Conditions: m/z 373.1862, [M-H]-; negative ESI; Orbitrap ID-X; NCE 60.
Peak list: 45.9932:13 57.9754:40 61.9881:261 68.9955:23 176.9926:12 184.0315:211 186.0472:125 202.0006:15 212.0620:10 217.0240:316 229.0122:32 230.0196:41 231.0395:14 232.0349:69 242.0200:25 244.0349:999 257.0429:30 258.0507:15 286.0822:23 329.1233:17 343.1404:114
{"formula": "C20H27FN4S", "smiles": "CCN(CC)CCCC(C)Nc1c(C#N)c(SC)nc2ccc(F)cc12"}
